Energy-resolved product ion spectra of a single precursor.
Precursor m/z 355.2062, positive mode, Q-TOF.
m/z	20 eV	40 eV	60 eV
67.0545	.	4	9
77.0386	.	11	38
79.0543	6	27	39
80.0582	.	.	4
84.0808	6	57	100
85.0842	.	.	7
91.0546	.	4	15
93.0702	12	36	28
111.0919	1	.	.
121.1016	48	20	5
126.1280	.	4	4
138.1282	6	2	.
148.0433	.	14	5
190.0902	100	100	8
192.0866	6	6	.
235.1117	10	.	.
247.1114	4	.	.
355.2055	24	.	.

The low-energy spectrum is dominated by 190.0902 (C8H16NO2S+), the high-energy spectrum by 84.0808 (C5H10N+).
{"adduct": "[M+H]+", "fragments": "190.0902 C8H16NO2S+, 148.0433 C5H10NO2S+, 121.1016 C9H13+, 93.0702 C7H9+, 91.0546 C7H7+, 84.0808 C5H10N+, 79.0543 C6H7+, 77.0386 C6H5+", "formula": "C18H30N2O3S", "smiles": "C1CC1C1N(C(=O)C2CCCCN2S(=O)(=O)CCC)CC12CCC2"}
